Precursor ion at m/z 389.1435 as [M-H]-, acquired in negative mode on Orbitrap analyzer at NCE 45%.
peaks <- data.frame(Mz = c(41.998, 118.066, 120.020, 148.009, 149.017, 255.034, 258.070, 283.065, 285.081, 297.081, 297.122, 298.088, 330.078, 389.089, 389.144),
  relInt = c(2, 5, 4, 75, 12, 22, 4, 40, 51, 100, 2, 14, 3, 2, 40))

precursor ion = C22H21N4OS-
neutral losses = C7H8 (toluene) to 297.081
formula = C22H22N4OS
smiles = CCCc1[nH]n(-c2nc3ccccc3s2)c(=O)c1C=NCCc1ccccc1
